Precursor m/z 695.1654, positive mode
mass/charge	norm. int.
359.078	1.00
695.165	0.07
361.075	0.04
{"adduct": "[2M+Na]+", "formula": "C16H17ClN2O4", "instrument": "Bruker timsTOF Pro 2", "collision_energy": "20 eV", "ccs": "242.0"}
